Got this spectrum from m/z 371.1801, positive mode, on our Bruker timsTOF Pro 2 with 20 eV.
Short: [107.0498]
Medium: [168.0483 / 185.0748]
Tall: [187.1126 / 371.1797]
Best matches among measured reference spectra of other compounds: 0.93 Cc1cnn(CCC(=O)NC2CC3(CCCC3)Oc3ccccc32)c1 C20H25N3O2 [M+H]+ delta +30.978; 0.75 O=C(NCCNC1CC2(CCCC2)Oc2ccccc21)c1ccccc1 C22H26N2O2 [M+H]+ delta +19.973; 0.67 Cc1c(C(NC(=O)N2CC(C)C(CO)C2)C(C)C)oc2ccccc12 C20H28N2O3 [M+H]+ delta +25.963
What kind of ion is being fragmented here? [M+H]+
Write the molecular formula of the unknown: C21H26N2O2S
Top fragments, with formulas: 187.1126 C13H15O+, 185.0748 C8H13N2OS+, 168.0483 C8H10NOS+
Give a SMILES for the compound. c1cccc2c1C(NC(=O)CCCc1csc(C)n1)CC1(CCCC1)O2
Identify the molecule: N-{3,4-dihydrospiro[1-benzopyran-2,1'-cyclopentan]-4-yl}-4-(2-methyl-1,3-thiazol-4-yl)butanamide
